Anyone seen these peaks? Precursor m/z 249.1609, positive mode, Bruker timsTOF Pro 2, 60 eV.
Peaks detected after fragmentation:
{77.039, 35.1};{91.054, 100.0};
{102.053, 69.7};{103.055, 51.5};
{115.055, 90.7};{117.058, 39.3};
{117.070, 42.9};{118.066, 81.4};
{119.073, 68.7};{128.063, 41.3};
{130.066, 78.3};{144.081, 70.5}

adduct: [M+H]+
formula: C14H20N2O2
smiles: CCc1ccc(C2CN(C(=O)CO)CCN2)cc1
